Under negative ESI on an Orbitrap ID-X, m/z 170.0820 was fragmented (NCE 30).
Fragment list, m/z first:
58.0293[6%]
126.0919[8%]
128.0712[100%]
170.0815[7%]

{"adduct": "[M-H]-", "neutral_mass": "171.0895", "candidate_formulas": "C8H13NO3 (-1.6 ppm)", "formula": "C8H13NO3", "fragments": "128.0712 C6H10NO2-; 126.0919 C7H12NO-; 58.0293 C2H4NO-", "neutral_losses": "C2H2O (ketene) to 128.0712, CO2 (carbon dioxide) to 126.0919", "smiles": "C(=O)(O)C1(NC(C)=O)CCCC1"}
